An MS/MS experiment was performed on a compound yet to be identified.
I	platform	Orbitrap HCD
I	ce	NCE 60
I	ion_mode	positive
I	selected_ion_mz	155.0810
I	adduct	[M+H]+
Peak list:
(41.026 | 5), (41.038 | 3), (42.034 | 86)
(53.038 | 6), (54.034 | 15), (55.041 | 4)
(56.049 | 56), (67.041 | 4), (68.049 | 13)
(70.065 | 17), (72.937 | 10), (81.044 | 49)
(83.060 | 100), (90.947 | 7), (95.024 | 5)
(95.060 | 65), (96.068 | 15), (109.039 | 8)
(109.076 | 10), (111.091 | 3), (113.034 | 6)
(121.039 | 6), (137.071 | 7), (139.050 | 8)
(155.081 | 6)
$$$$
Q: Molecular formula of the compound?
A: C7H10N2O2
Q: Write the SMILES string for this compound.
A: CCc1c(C(=O)O)cnn1C
